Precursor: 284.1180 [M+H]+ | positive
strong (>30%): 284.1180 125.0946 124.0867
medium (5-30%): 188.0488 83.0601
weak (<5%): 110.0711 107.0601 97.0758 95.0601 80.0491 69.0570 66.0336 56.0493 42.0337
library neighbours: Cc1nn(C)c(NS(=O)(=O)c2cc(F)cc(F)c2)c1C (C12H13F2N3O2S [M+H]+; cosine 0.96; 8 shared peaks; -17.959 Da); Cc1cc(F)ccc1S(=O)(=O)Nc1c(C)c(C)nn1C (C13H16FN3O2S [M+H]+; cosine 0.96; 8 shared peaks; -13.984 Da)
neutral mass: 283.1103
candidate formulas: C9H11F2N9 (+0.6 ppm), C11H17N5O2S (+1.5 ppm), C16H14FN3O (-4.8 ppm); 12 CHNOPSFCl formulas within 5 ppm
formula: C11H17N5O2S
fragments: 188.0488 C6H10N3O2S+, 125.0946 C6H11N3+, 124.0867 C6H10N3+, 107.0601 C6H7N2+, 97.0758 C5H9N2+, 83.0601 C4H7N2+
smiles: CCn1cc(S(=O)(=O)Nc2c(C)c(C)nn2C)cn1
instrument: Orbitrap ID-X
collision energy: stepped or merged NCE 20/30/60
